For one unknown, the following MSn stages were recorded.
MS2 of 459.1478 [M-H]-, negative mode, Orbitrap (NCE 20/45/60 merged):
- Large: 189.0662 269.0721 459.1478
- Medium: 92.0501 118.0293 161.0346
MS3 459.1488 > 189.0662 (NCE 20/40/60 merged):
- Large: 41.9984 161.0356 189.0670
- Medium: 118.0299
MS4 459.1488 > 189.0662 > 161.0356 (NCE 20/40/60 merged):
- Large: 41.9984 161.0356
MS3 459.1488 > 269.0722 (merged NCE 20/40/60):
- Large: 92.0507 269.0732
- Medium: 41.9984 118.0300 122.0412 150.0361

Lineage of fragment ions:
C25H20FN4O4- -(C15H11FN2O2)-> C10H9N2O2- -(C2H4)-> C8H5N2O2-
Proposed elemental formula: C25H21FN4O4. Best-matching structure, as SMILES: n1(CC)c(=O)[nH]c2cc(C(=O)Nc3ccc(C(=O)NCc4ccc(F)cc4)cc3)ccc2c1=O. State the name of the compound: 3-ethyl-N-(4-{[(4-fluorophenyl)methyl]carbamoyl}phenyl)-2,4-dioxo-1,2,3,4-tetrahydroquinazoline-7-carboxamide.
